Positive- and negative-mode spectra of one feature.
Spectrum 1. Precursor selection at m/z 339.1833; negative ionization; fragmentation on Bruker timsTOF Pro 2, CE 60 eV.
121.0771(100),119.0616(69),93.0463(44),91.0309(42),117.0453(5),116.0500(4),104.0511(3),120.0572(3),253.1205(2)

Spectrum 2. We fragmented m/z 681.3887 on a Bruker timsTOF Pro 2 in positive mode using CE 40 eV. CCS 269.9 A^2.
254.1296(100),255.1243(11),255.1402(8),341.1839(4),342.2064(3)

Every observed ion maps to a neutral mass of 340.1906 from 339.1833 as [M-H]-, 340.1907 from 681.3887 as [2M+H]+.
Candidate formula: C19H24N4O2
Which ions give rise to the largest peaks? from the [M-H]- precursor, 121.0771 C7H9N2-; 119.0616 C7H7N2-; 117.0453 C7H5N2-; 93.0463 C5H5N2-; 91.0309 C5H3N2-
SMILES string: O=C(Nc1ccc(CN2CCOCC2)cc1)c1[nH]nc2c1CCCC2
